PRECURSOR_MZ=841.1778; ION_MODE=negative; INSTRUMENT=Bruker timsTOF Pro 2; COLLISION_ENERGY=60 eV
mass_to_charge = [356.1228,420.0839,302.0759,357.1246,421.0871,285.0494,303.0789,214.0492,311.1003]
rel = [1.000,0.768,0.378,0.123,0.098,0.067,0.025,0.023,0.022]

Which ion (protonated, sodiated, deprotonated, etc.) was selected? [2M-H]-
Elemental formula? C16H18F3N3O5S
Which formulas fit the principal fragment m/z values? 356.1228 C16H17F3N3O3-, 302.0759 C12H11F3N3O3-, 285.0494 C12H8F3N2O3-
Elucidated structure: O=C(NCC1CS(=O)(=O)C1)NC1CCN(c2cccc(OC(F)(F)F)c2)C1=O
